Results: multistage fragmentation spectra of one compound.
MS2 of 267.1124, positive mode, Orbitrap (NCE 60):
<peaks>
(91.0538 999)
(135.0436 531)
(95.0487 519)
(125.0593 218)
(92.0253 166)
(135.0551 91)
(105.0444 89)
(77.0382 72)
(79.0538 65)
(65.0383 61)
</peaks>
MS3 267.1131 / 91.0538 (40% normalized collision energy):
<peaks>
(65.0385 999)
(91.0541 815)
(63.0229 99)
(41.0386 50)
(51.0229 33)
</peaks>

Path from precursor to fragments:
C16H15N2O2+, minus C9H8N2O2 gives C7H7+
Q: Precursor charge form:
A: [M+H]+
Q: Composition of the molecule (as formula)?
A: C16H14N2O2
Q: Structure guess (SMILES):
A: COc1ccc(-c2nc(Cc3ccccc3)no2)cc1
